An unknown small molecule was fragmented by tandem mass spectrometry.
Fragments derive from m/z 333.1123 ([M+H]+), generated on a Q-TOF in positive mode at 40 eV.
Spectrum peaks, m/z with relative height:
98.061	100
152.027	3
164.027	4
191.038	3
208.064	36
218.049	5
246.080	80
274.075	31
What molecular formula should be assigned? C16H17ClN4O2. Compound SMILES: c1(Cl)cccc(-n2nc(NC(=O)C3CCC(=O)N3C)cc2C)c1.
